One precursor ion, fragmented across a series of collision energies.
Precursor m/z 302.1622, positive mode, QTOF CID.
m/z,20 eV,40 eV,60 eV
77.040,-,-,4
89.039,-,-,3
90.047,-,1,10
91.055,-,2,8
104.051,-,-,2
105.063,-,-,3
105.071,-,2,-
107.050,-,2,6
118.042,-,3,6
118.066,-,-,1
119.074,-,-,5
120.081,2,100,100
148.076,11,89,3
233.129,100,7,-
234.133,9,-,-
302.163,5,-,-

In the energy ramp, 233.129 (C13H17N2O2+) starts as the base peak and 120.081 (C8H10N+) ends as it.
{"adduct": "[M+H]+", "fragments": "233.129 C13H17N2O2+; 148.076 C9H10NO+; 120.081 C8H10N+; 90.047 C7H6+", "formula": "C15H19N5O2", "smiles": "CNC(=O)c1ccc(CN2CCOCC2c2nc[nH]n2)cc1", "name": "N-methyl-4-{[3-(1H-1,2,4-triazol-3-yl)morpholin-4-yl]methyl}benzamide"}
